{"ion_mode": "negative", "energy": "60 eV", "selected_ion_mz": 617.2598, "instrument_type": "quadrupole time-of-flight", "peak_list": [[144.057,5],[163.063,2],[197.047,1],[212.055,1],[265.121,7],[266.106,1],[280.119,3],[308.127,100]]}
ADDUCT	[2M-H]-
FORMULA	C15H15N7O
FRAGMENTS	308.127 C15H14N7O-; 144.057 C8H6N3-
SMILES	O=C(Nc1nnc2n1CCCC2)c1cccc(-c2ncn[nH]2)c1
NAME	3-(1H-1,2,4-triazol-5-yl)-N-{5H,6H,7H,8H-[1,2,4]triazolo[4,3-a]pyridin-3-yl}benzamide
